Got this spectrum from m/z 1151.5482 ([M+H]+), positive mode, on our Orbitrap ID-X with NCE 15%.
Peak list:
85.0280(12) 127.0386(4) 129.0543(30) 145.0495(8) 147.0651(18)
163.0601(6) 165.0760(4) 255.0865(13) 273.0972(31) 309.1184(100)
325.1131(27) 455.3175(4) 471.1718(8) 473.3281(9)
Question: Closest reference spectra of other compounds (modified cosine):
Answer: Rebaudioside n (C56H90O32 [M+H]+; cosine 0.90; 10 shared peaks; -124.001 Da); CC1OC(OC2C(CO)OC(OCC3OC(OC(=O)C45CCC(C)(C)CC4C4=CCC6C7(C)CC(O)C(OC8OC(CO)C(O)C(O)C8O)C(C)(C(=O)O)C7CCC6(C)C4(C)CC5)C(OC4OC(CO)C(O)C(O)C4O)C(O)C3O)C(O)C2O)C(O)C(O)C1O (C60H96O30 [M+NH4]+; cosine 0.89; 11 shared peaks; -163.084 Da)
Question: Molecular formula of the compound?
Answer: C54H86O26
Question: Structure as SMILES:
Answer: CC1OC(OC2C(CO)OC(OCC3OC(OC(=O)C45CCC6(C)C(=CCC7C8(C)CC(O)C(O)C(C)(C(=O)O)C8CCC76C)C4CC(C)(C)CC5O)C(OC4OC(CO)C(O)C(O)C4O)C(O)C3O)C(O)C2O)C(O)C(O)C1O
